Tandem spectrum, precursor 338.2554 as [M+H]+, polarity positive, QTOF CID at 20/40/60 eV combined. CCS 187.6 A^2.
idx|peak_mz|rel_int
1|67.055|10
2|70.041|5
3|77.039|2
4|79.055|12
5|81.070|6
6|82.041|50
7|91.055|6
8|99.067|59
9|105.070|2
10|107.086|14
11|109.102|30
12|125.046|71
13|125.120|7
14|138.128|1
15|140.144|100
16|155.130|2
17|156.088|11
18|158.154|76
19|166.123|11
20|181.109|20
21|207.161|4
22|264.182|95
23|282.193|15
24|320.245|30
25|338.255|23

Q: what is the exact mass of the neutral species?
337.2478
Any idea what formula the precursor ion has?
C17H32N5O2+
Top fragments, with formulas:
264.182 C13H22N5O+, 158.154 C9H20NO+, 140.144 C9H18N+, 125.046 C4H5N4O+, 99.067 C3H7N4+
Annotation, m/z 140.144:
C9H18N+
Determine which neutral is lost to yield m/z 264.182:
C4H10O
Suggest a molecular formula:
C17H31N5O2
Hydrogen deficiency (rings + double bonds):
5
Functional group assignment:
alcohol; urea
2D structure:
CN(CC1(O)CCCCCC1)C(=O)NCc1ncnn1C(C)(C)C
